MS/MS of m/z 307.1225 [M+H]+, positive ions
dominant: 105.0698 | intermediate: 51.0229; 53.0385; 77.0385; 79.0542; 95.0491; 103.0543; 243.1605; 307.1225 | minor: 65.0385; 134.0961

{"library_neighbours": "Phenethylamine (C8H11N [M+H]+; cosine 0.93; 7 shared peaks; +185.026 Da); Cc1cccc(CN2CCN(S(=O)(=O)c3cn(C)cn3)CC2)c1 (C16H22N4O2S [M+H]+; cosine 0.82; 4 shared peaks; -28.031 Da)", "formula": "C14H18N4O2S", "fragments": "105.0698 C8H9+, 103.0543 C8H7+, 79.0542 C6H7+, 77.0385 C6H5+, 51.0229 C4H3+", "smiles": "C(C1CN(S(=O)(=O)Cc2cccc(C)c2)C1)n1ccnn1", "instrument": "Orbitrap ID-X, MSn scans merged into one pseudo-MS2", "collision_energy": "stepped or merged NCE 20/30/40/60"}
